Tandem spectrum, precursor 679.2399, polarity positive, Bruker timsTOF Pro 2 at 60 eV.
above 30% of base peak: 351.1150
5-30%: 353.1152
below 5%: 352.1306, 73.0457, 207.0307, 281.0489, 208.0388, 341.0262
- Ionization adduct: [2M+Na]+
- What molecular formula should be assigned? C18H20N2O2S
- Which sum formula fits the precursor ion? C36H40N4NaO4S2+
